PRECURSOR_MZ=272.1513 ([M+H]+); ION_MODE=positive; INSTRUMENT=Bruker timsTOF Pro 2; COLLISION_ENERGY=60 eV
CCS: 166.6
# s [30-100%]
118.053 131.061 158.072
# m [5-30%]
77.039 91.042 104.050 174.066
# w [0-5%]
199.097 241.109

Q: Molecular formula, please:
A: C14H17N5O
Q: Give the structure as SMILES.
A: CC(C)(CN)c1nc(Cn2cnc3ccccc32)no1
